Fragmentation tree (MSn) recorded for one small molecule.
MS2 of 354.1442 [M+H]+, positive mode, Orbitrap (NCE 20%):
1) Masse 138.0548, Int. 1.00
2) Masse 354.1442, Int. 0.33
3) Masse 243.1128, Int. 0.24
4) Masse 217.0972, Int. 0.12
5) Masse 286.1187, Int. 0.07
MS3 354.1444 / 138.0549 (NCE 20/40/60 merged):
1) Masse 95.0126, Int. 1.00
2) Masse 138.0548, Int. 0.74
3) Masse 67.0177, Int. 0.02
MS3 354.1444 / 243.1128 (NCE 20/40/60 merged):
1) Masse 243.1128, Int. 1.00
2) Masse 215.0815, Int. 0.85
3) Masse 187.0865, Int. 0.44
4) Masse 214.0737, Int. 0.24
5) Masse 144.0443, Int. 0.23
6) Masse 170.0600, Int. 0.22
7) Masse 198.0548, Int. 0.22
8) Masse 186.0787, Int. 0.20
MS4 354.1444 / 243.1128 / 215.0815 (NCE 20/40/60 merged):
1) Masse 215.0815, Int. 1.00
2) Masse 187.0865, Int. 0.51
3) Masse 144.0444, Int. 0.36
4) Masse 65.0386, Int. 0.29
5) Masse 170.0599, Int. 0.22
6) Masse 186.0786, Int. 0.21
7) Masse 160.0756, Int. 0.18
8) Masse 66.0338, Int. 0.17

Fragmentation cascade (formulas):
C19H20N3O4+, minus C12H12N2O2 gives C7H8NO2+
C19H20N3O4+, minus C5H5NO2 gives C14H15N2O2+, minus C2H4 gives C12H11N2O2+
Best-fit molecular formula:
C19H19N3O4
Predicted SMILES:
CCOc1ccc(-c2ccc(=O)n(CCNC(=O)c3ccco3)n2)cc1
